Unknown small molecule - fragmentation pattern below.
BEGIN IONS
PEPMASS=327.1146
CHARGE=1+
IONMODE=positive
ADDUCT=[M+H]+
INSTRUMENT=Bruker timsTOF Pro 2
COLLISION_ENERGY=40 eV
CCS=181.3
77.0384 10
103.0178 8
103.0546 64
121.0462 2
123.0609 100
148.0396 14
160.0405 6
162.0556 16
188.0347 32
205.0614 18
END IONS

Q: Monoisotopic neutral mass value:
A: 326.1067
Q: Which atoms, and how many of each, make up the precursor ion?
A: C18H16FN2O3+
Q: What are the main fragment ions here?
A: 188.0347 C10H6NO3+, 123.0609 C8H8F+, 103.0546 C8H7+
Q: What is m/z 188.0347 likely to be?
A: C10H6NO3+
Q: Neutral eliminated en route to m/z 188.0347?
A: C8H10FN
Q: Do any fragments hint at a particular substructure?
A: 77.0384 = phenyl
Q: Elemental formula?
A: C18H15FN2O3
Q: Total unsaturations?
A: 12
Q: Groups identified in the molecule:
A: amide; imide; benzene ring; aryl fluoride
Q: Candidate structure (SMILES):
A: CC(NC(=O)c1ccc2c(c1)C(=O)N(C)C2=O)c1cccc(F)c1
